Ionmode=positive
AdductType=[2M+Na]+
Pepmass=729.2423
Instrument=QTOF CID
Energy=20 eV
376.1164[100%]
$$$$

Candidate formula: C20H19NO5
Which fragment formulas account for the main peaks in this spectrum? 376.1164 C20H19NNaO5+
